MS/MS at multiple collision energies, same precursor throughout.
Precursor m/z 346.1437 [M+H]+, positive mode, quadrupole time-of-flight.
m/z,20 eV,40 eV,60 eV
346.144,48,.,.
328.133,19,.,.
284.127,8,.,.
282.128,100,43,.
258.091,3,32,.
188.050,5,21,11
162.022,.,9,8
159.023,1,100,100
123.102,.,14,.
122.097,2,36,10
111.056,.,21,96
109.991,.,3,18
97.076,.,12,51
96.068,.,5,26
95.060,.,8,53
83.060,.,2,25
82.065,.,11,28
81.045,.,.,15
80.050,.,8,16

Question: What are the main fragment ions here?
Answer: 328.133 C14H22N3O4S+, 282.128 C13H20N3O2S+, 258.091 C10H16N3O3S+, 122.097 C8H12N+, 97.076 C5H9N2+, 96.068 C5H8N2+, 95.060 C5H7N2+, 83.060 C4H7N2+
Question: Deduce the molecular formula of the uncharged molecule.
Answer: C14H23N3O5S
Question: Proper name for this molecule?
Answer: 2-{1-[(1,4-dimethyl-1H-pyrazol-5-yl)sulfonyl]-4-hydroxypiperidin-4-yl}-2-methylpropanoic acid
Question: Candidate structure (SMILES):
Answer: Cc1cnn(C)c1S(=O)(=O)N1CCC(O)(C(C)(C)C(=O)O)CC1
